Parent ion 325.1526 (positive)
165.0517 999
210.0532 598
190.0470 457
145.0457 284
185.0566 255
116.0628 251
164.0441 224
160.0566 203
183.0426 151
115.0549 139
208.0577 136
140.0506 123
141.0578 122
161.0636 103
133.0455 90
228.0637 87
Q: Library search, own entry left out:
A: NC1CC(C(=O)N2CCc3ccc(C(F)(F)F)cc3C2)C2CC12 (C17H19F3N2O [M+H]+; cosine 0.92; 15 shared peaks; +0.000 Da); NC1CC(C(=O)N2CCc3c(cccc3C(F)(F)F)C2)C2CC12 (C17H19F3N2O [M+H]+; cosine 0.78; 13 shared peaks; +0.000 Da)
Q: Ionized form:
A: [M+H]+
Q: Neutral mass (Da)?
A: 324.1449
Q: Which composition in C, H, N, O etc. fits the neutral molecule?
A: C17H19F3N2O
Q: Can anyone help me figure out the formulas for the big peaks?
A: 210.0532 C11H7F3N+, 208.0577 C11H8F2NO+, 185.0566 C10H8F3+, 183.0426 C10H6F3+, 141.0578 C10H7N+
Q: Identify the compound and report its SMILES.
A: C1C2C(N)CC(C(=O)N3CCc4cc(C(F)(F)F)ccc4C3)C12
Q: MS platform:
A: Bruker timsTOF Pro 2
Q: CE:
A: 60 eV
Q: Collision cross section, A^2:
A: 179.4
